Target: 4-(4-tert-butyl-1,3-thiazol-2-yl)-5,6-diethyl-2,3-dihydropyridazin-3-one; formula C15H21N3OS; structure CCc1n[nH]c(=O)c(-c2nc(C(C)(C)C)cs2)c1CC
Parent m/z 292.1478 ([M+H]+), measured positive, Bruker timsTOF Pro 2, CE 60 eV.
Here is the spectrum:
strong (>30%): 99.027 176.054 177.061 178.098 192.085 262.101 276.117
medium (5-30%): 79.055 85.011 136.022 162.038 205.082
